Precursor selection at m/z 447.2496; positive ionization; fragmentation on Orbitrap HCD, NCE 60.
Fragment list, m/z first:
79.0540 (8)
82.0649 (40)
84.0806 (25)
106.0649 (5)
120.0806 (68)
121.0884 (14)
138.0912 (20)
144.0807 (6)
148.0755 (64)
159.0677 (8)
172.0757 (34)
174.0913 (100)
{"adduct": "[M+H]+", "formula": "C25H30N6O2", "groups": "amide; aniline nitrogen; benzene ring; piperidine", "smiles": "Cc1ccc(-n2cc(C(=O)N3CCC(NC(=O)c4cccc(N(C)C)c4)CC3)nn2)cc1C"}
